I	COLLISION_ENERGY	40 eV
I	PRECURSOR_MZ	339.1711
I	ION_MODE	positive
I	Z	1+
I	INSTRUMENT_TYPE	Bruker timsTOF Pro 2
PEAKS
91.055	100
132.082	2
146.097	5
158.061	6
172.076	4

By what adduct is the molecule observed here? [M+H]+
Neutral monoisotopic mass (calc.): 338.1630
What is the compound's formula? C20H22N2O3
Which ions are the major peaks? 172.076 C11H10NO+; 158.061 C10H8NO+; 146.097 C10H12N+; 91.055 C7H7+
What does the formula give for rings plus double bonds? 11
Which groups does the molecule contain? amide; alcohol; benzene ring
Structure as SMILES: O=C(Nc1ccc2c(c1)CCC2)C(=O)N(CCO)Cc1ccccc1
Annotated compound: N'-benzyl-N-(2,3-dihydro-1H-inden-5-yl)-N'-(2-hydroxyethyl)ethanediamide
